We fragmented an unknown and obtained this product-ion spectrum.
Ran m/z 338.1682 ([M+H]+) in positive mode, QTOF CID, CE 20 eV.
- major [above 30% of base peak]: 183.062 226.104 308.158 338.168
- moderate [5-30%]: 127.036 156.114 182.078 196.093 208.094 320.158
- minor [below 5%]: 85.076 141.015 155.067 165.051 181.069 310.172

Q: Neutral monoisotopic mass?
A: 337.1602
Q: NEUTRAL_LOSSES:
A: H2O (water) to 320.158, CH2O (formaldehyde) to 308.158
Q: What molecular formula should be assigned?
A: C17H21F2N3O2
Q: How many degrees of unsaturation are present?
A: 8
Q: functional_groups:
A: amide, secondary amine, nitrile, benzene ring, aryl fluoride
Q: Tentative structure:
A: CC(NC1CCOC1c1ccc(F)c(F)c1)C(=O)N(C)CCC#N
